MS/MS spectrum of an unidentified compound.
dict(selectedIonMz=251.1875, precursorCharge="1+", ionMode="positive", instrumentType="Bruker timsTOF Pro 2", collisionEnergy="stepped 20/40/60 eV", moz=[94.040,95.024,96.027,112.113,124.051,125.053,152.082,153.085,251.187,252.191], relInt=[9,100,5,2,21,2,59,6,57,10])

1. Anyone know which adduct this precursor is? [M+H]+
2. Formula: C13H22N4O
3. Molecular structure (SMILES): C1C(C)CCCN1CCCNC(=O)c1cc[nH]n1
